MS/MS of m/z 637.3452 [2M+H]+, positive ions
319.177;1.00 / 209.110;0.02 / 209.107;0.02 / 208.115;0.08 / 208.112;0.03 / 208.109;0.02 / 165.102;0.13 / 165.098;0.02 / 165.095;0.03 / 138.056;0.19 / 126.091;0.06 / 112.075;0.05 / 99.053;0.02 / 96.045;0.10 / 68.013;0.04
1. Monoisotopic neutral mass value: 318.1692
2. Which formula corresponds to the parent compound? C16H22N4O3
3. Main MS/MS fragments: 319.177 C16H23N4O3+; 165.102 C9H13N2O+; 138.056 C7H8NO2+
4. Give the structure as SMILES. c1(CC)noc(C)c1C(=O)NC1CCC(Cc2nnc(C)o2)C1
5. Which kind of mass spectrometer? Bruker timsTOF Pro 2
6. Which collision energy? 20/40/60 eV combined
